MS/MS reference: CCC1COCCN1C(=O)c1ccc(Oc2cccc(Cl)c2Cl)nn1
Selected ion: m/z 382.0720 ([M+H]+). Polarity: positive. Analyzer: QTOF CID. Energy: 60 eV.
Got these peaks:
ProductMz: 132.9610; 144.9611; 148.0079; 160.9558; 170.9644; 176.0043; 182.9766; 265.9887
Relative: 100; 28; 24; 18; 13; 15; 51; 11
CCS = 189.8
